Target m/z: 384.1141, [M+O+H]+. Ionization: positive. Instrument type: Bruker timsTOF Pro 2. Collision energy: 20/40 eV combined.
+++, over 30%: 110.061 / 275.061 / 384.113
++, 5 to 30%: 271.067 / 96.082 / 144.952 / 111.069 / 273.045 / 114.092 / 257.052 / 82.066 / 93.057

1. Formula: C17H22ClN3O2S
2. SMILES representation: Cc1nc(CN2CCC(CNC(=O)c3sccc3Cl)CC2)oc1C
